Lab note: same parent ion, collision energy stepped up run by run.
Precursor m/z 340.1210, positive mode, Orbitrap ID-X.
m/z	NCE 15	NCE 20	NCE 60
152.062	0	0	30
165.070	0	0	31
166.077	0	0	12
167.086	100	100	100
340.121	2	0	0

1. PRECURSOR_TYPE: [M+H]+
2. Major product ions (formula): 167.086 C13H11+, 166.077 C13H10+, 165.070 C13H9+
3. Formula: C19H18ClN3O
4. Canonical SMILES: Cc1c(Cl)c(C(=O)NC(c2ccccc2)c2ccccc2)nn1C
